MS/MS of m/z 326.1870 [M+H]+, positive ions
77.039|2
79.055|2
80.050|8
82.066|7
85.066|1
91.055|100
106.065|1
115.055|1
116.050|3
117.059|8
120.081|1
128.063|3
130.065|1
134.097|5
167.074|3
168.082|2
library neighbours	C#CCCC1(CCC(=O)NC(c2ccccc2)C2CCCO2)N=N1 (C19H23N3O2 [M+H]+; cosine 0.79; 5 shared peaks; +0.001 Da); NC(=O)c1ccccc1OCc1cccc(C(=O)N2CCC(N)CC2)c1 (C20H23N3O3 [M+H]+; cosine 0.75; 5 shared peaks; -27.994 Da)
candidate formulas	C13H29Cl2N5 (-0.9 ppm), C19H23N3O2 (+2.1 ppm), C13H25F2N3O4 (-4.9 ppm), C16H24F5N (-9.7 ppm); 27 CHNOPSFCl formulas within 10 ppm
formula	C19H23N3O2
precursor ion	C19H24N3O2+
fragments	117.059 C8H7N+, 91.055 C7H7+, 80.050 C5H6N+
smiles	CC#CCN1CCC(OC)(c2nc(Cc3ccccc3)no2)CC1
instrument	Bruker timsTOF Pro 2
collision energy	60 eV
ccs	176.2
